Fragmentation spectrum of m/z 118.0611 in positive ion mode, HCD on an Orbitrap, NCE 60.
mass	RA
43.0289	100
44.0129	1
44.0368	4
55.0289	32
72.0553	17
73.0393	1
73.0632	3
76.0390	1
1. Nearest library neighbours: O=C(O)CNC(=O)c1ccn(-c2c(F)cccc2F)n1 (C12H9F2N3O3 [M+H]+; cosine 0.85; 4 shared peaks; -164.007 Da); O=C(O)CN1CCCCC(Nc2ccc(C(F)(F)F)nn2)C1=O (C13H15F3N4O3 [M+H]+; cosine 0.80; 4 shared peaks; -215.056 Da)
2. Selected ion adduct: [M+H]+
3. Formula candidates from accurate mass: C3H7N3O2 (0.0 ppm)
4. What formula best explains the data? C3H7N3O2
5. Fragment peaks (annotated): 72.0553 C2H6N3+, 55.0289 C2H3N2+, 44.0368 CH4N2+, 43.0289 CH3N2+
6. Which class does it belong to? Carboxylic acids and derivatives
7. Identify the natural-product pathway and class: Amino acids and Peptides > Small peptides > Aminoacids
8. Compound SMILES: NC(N)=NCC(=O)O
9. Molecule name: glycocyamine
